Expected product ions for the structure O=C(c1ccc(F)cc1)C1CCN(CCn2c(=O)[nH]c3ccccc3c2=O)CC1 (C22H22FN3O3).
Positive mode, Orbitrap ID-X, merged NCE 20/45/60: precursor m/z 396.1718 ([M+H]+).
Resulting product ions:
strong (>30%): 146.0235 [C8H4NO2+] 189.0659 [C10H9N2O2+]
medium (5-30%): 396.1715 [C22H23FN3O3+]
weak (<5%): 90.0337 [C6H4N+] 145.0396 [C8H5N2O+] 208.1133 [C12H15FNO+]
